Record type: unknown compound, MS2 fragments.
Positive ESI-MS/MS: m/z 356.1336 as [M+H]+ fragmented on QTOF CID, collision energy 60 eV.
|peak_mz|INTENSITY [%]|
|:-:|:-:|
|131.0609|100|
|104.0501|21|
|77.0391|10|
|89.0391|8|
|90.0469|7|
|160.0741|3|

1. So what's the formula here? C15H16F3N5O2
2. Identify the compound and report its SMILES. CC1C(C(F)(F)F)OCCN1C(=O)Cc1ccc(-n2cnnn2)cc1
